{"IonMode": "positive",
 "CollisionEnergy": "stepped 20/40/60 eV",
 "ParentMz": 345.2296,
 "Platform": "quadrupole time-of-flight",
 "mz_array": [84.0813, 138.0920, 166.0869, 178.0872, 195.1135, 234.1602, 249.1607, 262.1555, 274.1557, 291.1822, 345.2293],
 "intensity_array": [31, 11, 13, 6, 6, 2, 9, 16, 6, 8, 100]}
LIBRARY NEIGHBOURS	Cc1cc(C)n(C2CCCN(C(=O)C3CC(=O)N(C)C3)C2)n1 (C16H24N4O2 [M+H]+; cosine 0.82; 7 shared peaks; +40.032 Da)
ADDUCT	[M+H]+
FORMULA	C19H28N4O2
PRECURSOR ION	C19H29N4O2+
FRAGMENTS	262.1555 C14H20N3O2+; 166.0869 C9H12NO2+; 84.0813 C5H10N+
DIAGNOSTIC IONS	84.0813 = tetrahydropyridinium (piperidine type)
NAME	1-(cyclopropylmethyl)-4-[3-(3,5-dimethyl-1H-pyrazol-1-yl)piperidine-1-carbonyl]pyrrolidin-2-one
SMILES	Cc1cc(C)n(C2CCCN(C(=O)C3CC(=O)N(CC4CC4)C3)C2)n1
